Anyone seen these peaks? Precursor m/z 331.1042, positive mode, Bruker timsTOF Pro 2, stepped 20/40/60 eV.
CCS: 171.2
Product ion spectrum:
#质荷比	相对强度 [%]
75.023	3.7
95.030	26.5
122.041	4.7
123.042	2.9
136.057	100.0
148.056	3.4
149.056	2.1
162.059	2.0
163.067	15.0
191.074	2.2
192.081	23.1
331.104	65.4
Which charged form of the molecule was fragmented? [M+H]+. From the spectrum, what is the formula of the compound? C13H16F2N4O2S. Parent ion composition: C13H17F2N4O2S+. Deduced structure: Cc1c(NS(=O)(=O)CCCCF)nnn1-c1ccc(F)cc1.
